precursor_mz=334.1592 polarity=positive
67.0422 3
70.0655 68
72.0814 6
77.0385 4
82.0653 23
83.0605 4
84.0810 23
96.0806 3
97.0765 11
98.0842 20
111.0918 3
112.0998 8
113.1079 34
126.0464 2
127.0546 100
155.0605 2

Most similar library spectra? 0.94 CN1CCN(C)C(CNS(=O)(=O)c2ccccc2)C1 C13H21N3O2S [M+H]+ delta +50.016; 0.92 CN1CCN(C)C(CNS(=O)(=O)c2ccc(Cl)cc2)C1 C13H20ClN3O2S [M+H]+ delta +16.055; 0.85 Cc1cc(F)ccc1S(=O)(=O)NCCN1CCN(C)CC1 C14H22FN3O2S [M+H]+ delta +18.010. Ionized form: [M+H]+. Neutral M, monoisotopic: 333.1511. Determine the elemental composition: C17H23N3O2S. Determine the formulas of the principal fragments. 127.0546 C10H7+, 113.1079 C6H13N2+, 112.0998 C6H12N2+, 98.0842 C5H10N2+, 97.0765 C5H9N2+, 84.0810 C5H10N+, 82.0653 C5H8N+, 70.0655 C4H8N+. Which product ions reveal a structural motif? 77.0385 = phenyl. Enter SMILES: CN1CCN(C)C(CNS(=O)(=O)c2cccc3ccccc23)C1. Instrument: Bruker timsTOF Pro 2. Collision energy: 60 eV. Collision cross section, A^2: 176.5.
